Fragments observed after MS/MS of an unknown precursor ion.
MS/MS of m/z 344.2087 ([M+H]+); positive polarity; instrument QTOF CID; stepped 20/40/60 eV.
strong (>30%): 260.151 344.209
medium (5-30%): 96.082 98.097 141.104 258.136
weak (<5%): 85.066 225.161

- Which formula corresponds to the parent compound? C18H25N5O2
- What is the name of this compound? 1-{[1-(2,2-dimethylpropanoyl)piperidin-4-yl]methyl}-4-phenyl-4,5-dihydro-1H-1,2,3,4-tetrazol-5-one
- Inferred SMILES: CC(C)(C)C(=O)N1CCC(Cn2nnn(-c3ccccc3)c2=O)CC1
